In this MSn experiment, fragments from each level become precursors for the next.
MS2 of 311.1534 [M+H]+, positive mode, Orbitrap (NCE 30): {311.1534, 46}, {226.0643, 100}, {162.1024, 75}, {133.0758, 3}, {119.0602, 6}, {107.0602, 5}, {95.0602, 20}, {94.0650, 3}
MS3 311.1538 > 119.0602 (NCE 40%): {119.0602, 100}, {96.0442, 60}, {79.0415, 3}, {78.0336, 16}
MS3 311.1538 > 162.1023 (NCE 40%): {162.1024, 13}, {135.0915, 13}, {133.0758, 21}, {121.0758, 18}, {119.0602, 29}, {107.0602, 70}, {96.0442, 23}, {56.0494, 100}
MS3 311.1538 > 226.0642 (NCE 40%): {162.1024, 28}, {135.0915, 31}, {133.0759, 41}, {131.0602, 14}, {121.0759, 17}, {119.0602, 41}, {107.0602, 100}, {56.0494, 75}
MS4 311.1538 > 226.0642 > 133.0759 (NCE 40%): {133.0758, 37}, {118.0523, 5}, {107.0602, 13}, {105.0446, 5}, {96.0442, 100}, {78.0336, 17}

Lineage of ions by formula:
C14H23N4O2S+ -(C7H16N2O2S)-> C7H7N2+
C14H23N4O2S+ -(C5H11NO2S)-> C9H12N3+
C14H23N4O2S+ -(C5H11N)-> C9H12N3O2S+ -(CH3NO2S)-> C8H9N2+
formula: C14H22N4O2S
smiles: O=S(=O)(N1CCCCC1)N1CCN(c2ccccn2)CC1
